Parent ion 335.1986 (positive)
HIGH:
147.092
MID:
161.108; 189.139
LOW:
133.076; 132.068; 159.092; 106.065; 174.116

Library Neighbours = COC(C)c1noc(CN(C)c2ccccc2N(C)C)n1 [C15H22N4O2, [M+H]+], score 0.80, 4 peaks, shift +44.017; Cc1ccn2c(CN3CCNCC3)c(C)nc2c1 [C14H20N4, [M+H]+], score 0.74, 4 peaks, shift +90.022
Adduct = [M+H]+
Candidate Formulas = C19H22N6 (+2.2 ppm), C13H24F2N6O2 (-4.7 ppm), C15H28ClFN4O (-6.7 ppm); 28 CHNOPSFCl formulas within 10 ppm
Formula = C19H22N6
Fragments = 189.139 C12H17N2+, 161.108 C10H13N2+, 147.092 C9H11N2+
Name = 2,5-dimethyl-1-[(1-phenyl-1H-1,2,3,4-tetrazol-5-yl)methyl]-2,3,4,5-tetrahydro-1H-1,5-benzodiazepine
Smiles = CC1CCN(C)c2ccccc2N1Cc1nnnn1-c1ccccc1
Instrument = Bruker timsTOF Pro 2
Collision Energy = 40 eV
Ccs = 180.1
